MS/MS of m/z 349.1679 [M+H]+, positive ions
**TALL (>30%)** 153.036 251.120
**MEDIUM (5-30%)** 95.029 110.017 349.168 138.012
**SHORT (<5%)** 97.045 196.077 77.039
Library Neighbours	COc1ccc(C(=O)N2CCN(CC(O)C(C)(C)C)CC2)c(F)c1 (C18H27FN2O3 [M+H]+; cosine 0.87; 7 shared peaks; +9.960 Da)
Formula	C17H21FN4O3
Diagnostic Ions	77.039 = phenyl
Rdbe	9
Smiles	CCc1nc(CN2CCN(C(=O)c3cc(F)ccc3OC)CC2)no1
Instrument	Bruker timsTOF Pro 2
Collision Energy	20/40/60 eV combined
Ccs	184.2
